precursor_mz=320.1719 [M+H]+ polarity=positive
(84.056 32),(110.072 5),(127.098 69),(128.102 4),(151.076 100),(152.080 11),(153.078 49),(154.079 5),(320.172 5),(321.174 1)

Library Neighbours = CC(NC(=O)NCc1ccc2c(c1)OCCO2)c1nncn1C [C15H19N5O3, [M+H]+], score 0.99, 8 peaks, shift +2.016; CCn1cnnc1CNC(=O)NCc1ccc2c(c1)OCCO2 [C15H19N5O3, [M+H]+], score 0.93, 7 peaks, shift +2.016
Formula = C15H21N5O3
Smiles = COc1ccc(CNC(=O)NC(C)c2nncn2C)cc1OC
Instrument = Bruker timsTOF Pro 2
Collision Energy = 20 eV
Ccs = 169.2
